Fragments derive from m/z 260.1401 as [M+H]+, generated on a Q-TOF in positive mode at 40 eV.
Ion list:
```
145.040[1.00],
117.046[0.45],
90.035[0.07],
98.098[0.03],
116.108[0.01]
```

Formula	C14H17N3O2
Smiles	CC1C(O)CCCN1C(=O)c1cc2cccnc2[nH]1
Name	2-methyl-1-{1H-pyrrolo[2,3-b]pyridine-2-carbonyl}piperidin-3-ol
